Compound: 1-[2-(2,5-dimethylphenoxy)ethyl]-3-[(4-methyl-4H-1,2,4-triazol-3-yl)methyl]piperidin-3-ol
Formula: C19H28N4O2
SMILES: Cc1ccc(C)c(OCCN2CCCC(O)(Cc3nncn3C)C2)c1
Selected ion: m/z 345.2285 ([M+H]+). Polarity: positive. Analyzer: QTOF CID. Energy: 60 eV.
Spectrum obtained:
94.065 33
95.073 71
98.072 56
98.097 34
108.081 58
122.097 39
123.104 22
126.092 100
Collision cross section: 181.5
